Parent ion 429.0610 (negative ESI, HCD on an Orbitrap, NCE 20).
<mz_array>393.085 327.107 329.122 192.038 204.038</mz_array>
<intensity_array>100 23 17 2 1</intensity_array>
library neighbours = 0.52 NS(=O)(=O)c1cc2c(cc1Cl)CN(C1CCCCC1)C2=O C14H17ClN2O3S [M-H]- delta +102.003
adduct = [M+Cl]-
candidate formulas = C18H22Cl2F2O3 (+0.5 ppm), C14H17F3N4O4S (-1.7 ppm), C12H17ClF2N8OS (+3.4 ppm); 93 CHNOPSFCl formulas within 5 ppm
formula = C14H17F3N4O4S
fragments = 393.085 C14H16F3N4O4S-; 329.122 C14H16F3N4O2-; 327.107 C14H14F3N4O2-
smiles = CNC(=O)C1CCS(=O)(=O)C12CN(C(=O)c1n[nH]c(C(F)(F)F)c1C)C2
